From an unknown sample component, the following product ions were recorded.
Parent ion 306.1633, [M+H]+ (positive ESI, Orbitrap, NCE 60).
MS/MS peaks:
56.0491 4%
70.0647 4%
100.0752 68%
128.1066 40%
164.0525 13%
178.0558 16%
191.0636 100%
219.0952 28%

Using [M+H]+, the arithmetic 306.1633 - 1.0073 gives 305.1560 Da for M.
Within 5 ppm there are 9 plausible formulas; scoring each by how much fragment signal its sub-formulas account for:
C16H23N3OS -0.5 ppm, 100%
C10H22F3N3O4 -0.7 ppm, 47%
C15H25ClFNO2 +0.8 ppm, 95%
C14H25FNO3P +1.4 ppm, 95%
C9H20FN9S +4.5 ppm, 60%
Result: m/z 164.0525 explained (C9H10NS+, C16H23N3OS); not explained (C15H25ClFNO2).
The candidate C16H23N3OS wins on explained fragment intensity; error -0.5 ppm, RDBE 7.
Major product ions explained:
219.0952 C12H15N2S+, loss of morpholine (C4H9NO)
191.0636 C10H11N2S+, loss of C6H13NO
178.0558 C9H10N2S+, loss of C7H14NO
128.1066 C7H14NO+, loss of C9H10N2S
100.0752 C5H10NO+, loss of C11H14N2S; methylene-morpholinium
Structural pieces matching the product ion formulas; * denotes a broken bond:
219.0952 *CCCNc1nc2c(C)c(C)ccc2s1
191.0636 *CNc1nc2c(C)c(C)ccc2s1
178.0558 *Nc1nc2c(C)c(C)ccc2s1
128.1066 *CCCN1CCOCC1
Result: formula C16H23N3OS, SMILES n1c(NCCCN2CCOCC2)sc2ccc(C)c(C)c12
